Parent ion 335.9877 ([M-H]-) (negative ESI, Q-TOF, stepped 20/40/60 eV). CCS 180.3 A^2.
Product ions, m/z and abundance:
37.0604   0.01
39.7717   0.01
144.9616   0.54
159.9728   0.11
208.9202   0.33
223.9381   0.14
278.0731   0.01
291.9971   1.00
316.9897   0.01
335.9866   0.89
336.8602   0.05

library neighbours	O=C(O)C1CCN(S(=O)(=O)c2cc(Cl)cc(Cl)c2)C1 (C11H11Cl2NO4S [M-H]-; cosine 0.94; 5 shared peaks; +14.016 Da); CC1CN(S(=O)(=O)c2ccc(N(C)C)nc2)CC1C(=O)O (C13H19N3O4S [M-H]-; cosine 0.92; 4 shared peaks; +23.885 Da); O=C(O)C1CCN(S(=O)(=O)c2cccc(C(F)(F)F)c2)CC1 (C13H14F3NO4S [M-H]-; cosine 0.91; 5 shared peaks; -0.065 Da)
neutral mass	336.9942
candidate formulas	C13H8ClF4NOS (-0.4 ppm), C12H13Cl2NO4S (+2.2 ppm), C13H5ClF5NO2 (+6.2 ppm), C8H9ClFN7OS2 (-9.7 ppm); 102 CHNOPSFCl formulas within 10 ppm
formula	C12H13Cl2NO4S
smiles	O=C(O)C1CCN(S(=O)(=O)c2ccc(Cl)c(Cl)c2)CC1
